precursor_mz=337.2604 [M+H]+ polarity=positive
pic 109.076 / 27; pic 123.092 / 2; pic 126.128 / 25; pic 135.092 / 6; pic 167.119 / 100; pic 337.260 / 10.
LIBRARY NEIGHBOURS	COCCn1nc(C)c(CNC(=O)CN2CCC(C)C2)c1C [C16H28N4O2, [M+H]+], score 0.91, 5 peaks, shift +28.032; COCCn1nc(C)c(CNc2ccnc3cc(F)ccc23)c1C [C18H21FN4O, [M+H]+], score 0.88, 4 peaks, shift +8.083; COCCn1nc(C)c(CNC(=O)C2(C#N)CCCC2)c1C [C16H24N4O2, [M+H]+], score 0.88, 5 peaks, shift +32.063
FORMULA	C18H32N4O2
FRAGMENTS	167.119 C9H15N2O+; 135.092 C8H11N2+; 126.128 C8H16N+; 109.076 C6H9N2+
SMILES	COCCn1nc(C)c(CNC(=O)C(C(C)C)N2CCCC2)c1C
INSTRUMENT	Bruker timsTOF Pro 2
COLLISION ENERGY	stepped 20/40/60 eV
CCS	186.1
